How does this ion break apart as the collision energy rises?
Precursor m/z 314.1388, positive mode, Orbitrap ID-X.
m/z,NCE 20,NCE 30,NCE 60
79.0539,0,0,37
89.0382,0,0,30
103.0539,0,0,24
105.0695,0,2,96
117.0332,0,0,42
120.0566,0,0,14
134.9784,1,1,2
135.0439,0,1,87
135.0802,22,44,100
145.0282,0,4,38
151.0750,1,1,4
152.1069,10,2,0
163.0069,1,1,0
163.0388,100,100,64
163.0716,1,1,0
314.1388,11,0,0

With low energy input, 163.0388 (C9H7O3+) is the prominent product ion; with high energy input, 135.0802 (C9H11O+) is.
- Ion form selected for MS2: [M+H]+
- Annotate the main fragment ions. 163.0388 C9H7O3+, 145.0282 C9H5O2+, 135.0802 C9H11O+, 135.0439 C8H7O2+, 120.0566 C8H8O+, 117.0332 C8H5O+, 105.0695 C8H9+, 103.0539 C8H7+
- Suggest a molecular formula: C18H19NO4
- SMILES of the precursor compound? COc1ccc(CCNC(=O)C=Cc2ccc(O)c(O)c2)cc1
- Record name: N-Caffeoyl O-methyltyramine
